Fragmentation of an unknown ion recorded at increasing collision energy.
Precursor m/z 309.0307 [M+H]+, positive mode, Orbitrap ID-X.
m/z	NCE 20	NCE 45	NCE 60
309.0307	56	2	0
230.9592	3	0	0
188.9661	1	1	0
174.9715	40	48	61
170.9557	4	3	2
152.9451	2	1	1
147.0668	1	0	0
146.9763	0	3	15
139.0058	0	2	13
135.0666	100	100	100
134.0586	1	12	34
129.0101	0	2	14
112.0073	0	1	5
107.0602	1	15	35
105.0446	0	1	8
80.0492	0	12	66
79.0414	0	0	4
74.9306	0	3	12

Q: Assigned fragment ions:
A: 174.9715 C7H5Cl2O+; 146.9763 C6H5Cl2+; 135.0666 C6H7N4+; 134.0586 C6H6N4+; 129.0101 C6H6ClO+
Q: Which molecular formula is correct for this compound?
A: C13H10Cl2N4O
Q: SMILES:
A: Oc1c(Cl)cc(Cl)cc1CNc1ccc2n[nH]nc2c1
